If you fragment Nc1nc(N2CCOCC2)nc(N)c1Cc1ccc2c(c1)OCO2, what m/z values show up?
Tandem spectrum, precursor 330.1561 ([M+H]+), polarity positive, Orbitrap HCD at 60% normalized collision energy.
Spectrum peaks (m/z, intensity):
208.1194,100%; 135.0440,40%; 164.0931,38%; 96.0555,19%; 137.0821,5%; 113.0708,5%; 286.1305,5%; 86.0711,4%; 330.1562,4%; 69.0446,3%; 123.0665,3%; 44.0495,3%
